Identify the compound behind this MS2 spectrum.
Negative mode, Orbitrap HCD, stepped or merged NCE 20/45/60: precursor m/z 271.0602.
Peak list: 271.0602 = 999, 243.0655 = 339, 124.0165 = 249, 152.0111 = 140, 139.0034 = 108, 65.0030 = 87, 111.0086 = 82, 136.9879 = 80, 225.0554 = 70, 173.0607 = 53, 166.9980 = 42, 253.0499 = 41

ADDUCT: [M-H]-
FORMULA: C15H12O5
NAME: (2S)-dihydrobaicalein
SMILES: O=C1CC(c2ccccc2)Oc2cc(O)c(O)c(O)c21
MAIN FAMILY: Rhytismataceae
